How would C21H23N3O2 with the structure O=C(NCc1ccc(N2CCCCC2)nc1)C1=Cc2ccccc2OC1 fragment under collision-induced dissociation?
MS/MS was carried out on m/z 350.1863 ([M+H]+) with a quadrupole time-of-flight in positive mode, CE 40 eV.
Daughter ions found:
133.0676,3; 159.0449,6 (C10H7O2+); 163.1236,3 (C10H15N2+); 175.1237,100 (C11H15N2+); 189.1030,4 (C11H13N2O+); 190.1344,5 (C11H16N3+); 216.1139,2 (C12H14N3O+); 218.1294,17 (C12H16N3O+); 348.1712,2; 350.1867,7 (C21H24N3O2+)
Ion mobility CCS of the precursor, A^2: 196.7
